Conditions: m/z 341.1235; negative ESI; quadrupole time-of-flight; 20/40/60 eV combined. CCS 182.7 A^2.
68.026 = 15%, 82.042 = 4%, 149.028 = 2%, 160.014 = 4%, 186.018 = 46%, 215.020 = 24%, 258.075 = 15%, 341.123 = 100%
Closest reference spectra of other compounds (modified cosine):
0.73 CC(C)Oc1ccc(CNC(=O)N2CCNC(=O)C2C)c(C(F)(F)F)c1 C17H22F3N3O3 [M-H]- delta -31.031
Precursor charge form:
[M-H]-
Deduce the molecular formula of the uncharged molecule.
C15H17F3N4O2
Report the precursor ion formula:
C15H16F3N4O2-
Identify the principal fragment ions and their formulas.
258.075 C12H11F3NO2-; 186.018 C8H3F3NO-; 68.026 C2H2N3-
Structure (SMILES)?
CC(C)Oc1ccc(CNC(=O)Cn2cncn2)c(C(F)(F)F)c1
